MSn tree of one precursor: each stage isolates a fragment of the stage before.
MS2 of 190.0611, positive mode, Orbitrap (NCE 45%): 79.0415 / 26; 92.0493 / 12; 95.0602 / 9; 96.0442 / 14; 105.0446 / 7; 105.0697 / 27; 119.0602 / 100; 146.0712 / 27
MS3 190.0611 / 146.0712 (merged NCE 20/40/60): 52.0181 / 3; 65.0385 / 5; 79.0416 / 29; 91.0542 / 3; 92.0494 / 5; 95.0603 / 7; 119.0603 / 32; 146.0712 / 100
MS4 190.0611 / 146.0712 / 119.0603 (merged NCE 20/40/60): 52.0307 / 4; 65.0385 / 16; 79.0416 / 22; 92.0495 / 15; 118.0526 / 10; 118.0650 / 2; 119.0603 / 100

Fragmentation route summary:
C9H8N3O2+, minus CO2 gives C8H8N3+, minus CHN gives C7H7N2+
{"adduct": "[M+H]+", "formula": "C9H7N3O2", "smiles": "O=C(O)c1ccn(-c2ccncc2)n1", "name": "1-(pyridin-4-yl)-1H-pyrazole-3-carboxylic acid"}
